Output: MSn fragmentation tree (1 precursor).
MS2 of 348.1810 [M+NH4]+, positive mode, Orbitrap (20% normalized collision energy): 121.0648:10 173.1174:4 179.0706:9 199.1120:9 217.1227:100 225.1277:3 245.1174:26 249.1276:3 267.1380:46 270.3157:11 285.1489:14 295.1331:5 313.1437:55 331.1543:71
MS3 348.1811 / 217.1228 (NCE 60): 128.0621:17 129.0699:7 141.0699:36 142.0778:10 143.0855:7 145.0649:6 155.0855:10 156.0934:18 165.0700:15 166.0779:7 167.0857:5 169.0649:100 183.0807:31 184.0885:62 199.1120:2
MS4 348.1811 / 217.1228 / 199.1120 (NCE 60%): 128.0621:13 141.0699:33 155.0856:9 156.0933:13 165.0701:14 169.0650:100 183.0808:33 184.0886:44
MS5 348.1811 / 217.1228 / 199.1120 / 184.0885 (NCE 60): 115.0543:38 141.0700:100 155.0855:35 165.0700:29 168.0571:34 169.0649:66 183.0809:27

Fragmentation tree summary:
C19H26NO5+, minus C5H9NO3 gives C14H17O2+, minus H2O gives C14H15O+, minus CH3 gives C13H12O+
1. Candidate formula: C19H22O5
2. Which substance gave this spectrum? 5'-(furan-3-yl)-4a-hydroxy-4,7-dimethylspiro[5,6,7,8a-tetrahydro-1H-naphthalene-8,3'-oxolane]-2,2'-dione
3. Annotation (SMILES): CC1=CC(=O)CC2C1(O)CCC(C)C21CC(c2ccoc2)OC1=O
